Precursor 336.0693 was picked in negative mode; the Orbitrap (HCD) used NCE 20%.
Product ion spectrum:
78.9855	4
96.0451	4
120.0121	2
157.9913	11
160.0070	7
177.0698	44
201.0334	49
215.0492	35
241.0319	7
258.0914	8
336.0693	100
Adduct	[M-H]-
Formula	C11H19N3O5S2
Smiles	Cc1cc(CS(=O)(=O)N2CCN(S(C)(=O)=O)C(C)C2)on1
